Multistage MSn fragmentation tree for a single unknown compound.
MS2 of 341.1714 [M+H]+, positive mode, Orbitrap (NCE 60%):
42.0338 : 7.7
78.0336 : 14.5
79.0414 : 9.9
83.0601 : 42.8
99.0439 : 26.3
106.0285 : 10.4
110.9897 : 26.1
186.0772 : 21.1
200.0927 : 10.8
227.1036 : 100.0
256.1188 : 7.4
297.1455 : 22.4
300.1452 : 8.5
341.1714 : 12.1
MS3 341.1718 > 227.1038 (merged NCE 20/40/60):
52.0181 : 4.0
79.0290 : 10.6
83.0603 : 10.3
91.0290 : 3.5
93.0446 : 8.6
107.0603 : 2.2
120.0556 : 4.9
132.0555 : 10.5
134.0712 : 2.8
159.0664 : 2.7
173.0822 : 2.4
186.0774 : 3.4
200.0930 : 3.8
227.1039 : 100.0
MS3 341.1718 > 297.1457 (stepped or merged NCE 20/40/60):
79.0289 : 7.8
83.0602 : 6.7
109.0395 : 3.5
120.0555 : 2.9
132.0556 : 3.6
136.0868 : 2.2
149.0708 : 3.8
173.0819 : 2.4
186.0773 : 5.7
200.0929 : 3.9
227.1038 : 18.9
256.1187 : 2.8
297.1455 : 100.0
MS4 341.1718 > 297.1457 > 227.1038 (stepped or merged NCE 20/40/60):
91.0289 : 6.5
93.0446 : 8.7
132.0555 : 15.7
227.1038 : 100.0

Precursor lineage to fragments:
C17H21N6O2+ -(C6H10O2)-> C11H11N6+
C17H21N6O2+ -(C2H4O)-> C15H17N6O+ -(C4H6O)-> C11H11N6+
formula: C17H20N6O2
class: Azaspirodecane derivatives
smiles: Cc1nccn1-c1cc(N2CCC3(CC2)OCCO3)nc2ccnn12
